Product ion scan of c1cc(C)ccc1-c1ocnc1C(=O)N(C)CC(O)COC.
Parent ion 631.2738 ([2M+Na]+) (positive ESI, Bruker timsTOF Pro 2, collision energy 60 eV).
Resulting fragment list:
115.0550 | 7
151.0374 | 3
173.1296 | 3
186.0568 | 13
226.0482 | 15
327.1322 | 100
